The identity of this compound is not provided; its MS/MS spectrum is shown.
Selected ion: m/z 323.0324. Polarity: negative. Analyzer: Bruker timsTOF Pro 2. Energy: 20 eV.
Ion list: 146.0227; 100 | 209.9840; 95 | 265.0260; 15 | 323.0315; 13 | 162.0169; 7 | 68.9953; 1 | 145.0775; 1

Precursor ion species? [M-H]-. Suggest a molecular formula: C11H11F3N2O4S. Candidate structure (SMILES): C=CCN(CC(=O)O)S(=O)(=O)c1cccnc1C(F)(F)F.
